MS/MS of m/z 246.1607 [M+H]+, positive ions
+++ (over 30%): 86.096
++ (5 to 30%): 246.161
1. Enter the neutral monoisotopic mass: 245.1528
2. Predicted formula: C14H19N3O
3. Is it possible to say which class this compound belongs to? Oxadiazoles
4. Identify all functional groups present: tertiary amine, benzene ring
5. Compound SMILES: CCN(CC)CCc1nc(-c2ccccc2)no1
6. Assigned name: Oxolamine
7. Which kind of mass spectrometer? Orbitrap ID-X
8. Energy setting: 15% (normalized)
